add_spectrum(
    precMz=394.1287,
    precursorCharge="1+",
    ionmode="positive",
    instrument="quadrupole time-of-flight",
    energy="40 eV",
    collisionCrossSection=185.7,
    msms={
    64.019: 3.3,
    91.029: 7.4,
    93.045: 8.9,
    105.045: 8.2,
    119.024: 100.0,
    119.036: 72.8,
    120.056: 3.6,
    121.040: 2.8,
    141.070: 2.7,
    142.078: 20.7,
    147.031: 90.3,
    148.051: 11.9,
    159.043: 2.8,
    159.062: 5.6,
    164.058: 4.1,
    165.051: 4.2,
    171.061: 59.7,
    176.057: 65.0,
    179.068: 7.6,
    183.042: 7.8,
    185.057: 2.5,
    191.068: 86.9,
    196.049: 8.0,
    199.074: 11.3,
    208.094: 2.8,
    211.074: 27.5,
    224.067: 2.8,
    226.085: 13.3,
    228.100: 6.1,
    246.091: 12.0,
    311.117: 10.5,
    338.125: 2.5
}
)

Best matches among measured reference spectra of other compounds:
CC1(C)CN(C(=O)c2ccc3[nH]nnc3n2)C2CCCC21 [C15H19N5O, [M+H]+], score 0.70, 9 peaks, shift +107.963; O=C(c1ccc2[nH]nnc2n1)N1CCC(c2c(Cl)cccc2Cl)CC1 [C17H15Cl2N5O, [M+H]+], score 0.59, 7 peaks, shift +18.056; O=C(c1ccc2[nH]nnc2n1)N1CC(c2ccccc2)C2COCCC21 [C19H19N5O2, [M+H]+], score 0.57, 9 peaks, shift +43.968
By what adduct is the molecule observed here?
[M+H]+
Give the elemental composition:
C18H15F4N5O
Which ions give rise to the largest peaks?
176.057 C7H6N5O+, 147.031 C6H3N4O+, 119.036 C5H3N4+
So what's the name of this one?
4-fluoro-1-{1H-[1,2,3]triazolo[4,5-b]pyridine-5-carbonyl}-4-[2-(trifluoromethyl)phenyl]piperidine
Elucidated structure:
O=C(c1ccc2[nH]nnc2n1)N1CCC(F)(c2ccccc2C(F)(F)F)CC1
